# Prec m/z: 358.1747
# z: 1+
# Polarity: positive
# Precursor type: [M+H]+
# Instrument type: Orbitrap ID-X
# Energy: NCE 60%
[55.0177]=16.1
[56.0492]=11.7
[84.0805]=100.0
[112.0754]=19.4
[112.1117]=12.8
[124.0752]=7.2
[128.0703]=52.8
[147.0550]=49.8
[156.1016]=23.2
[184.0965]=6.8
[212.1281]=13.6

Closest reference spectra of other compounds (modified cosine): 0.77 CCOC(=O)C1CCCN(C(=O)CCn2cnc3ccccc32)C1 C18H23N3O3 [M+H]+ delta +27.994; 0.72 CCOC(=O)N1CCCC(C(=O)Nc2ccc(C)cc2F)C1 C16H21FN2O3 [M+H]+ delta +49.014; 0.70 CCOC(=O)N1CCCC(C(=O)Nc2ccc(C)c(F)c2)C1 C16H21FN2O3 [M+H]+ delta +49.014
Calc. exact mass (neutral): 357.1689
What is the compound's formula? C19H23N3O4
What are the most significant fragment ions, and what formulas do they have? 156.1016 C8H14NO2+; 147.0550 C8H7N2O+; 128.0703 C6H10NO2+; 112.0754 C6H10NO+; 84.0805 C5H10N+
Q: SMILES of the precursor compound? CCOC(=O)C1CCCN(C(=O)CCn2cnc3ccccc3c2=O)C1
